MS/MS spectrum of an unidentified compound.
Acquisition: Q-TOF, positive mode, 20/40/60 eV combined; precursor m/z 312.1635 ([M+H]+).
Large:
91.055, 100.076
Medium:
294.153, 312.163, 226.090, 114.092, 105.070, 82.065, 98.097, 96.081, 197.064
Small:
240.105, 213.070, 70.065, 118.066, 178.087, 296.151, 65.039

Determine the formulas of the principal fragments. 294.153 C16H24NO2S+, 226.090 C11H16NO2S+, 197.064 C10H13O2S+, 114.092 C6H12NO+, 100.076 C5H10NO+, 98.097 C6H12N+, 96.081 C6H10N+, 82.065 C5H8N+
Suggest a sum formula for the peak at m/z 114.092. C6H12NO+
Neutral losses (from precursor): H2O (water) to 294.153
What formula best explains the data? C16H25NO3S
Which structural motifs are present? alcohol; sulfonamide; benzene ring; piperidine
Can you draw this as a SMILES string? CC1CC(O)CCN1S(=O)(=O)c1ccccc1C(C)(C)C
